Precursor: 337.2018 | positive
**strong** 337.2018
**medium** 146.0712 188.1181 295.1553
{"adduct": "[M+H]+", "neutral_mass": "336.1950", "candidate_formulas": "C12H28N6O3S (+0.5 ppm), C20H24N4O (-1.5 ppm), C17H30F2O2S (+3.2 ppm); 13 CHNOPSFCl formulas within 5 ppm", "formula": "C20H24N4O", "precursor_ion": "C20H25N4O+", "fragments": "295.1553 C17H19N4O+; 188.1181 C11H14N3+; 146.0712 C8H8N3+", "smiles": "Cc1cc(C)cc(C(=O)NCCc2nc3cccnc3n2C(C)C)c1", "name": "3,5-DIMETHYL-N-{2-[3-(PROPAN-2-YL)-3H-IMIDAZO[4,5-B]PYRIDIN-2-YL]ETHYL}BENZAMIDE", "instrument": "Orbitrap ID-X", "collision_energy": "20% (normalized)"}
